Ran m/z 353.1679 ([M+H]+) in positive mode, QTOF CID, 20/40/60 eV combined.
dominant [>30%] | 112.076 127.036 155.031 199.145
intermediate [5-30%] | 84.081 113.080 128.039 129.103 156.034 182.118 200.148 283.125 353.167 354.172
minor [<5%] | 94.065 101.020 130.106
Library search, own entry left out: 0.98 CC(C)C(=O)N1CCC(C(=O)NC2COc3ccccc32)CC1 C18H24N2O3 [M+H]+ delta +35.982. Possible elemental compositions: C18H22F2N2O3 (+2.2 ppm), C11H25N6O5P (-5.1 ppm), C14H29N2O4PS (+5.8 ppm); 57 CHNOPSFCl formulas within 10 ppm. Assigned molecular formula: C18H22F2N2O3. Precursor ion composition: C18H23F2N2O3+. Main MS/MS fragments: 199.145 C10H19N2O2+, 127.036 C7H5F2+, 112.076 C6H10NO+. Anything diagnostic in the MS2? 84.081 = tetrahydropyridinium (piperidine type). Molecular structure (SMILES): CCCC(=O)N1CCC(C(=O)NC2COc3cc(F)cc(F)c32)CC1.
